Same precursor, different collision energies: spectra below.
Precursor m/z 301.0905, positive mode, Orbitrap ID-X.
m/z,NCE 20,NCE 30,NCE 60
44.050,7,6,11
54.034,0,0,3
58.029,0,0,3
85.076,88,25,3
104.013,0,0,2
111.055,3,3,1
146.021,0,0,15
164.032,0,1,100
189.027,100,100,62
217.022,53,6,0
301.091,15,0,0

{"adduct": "[M+H]+", "formula": "C12H11F3N4O2", "smiles": "CN(CCC#N)C(=O)C(=O)Nc1cc(C(F)(F)F)ccn1"}
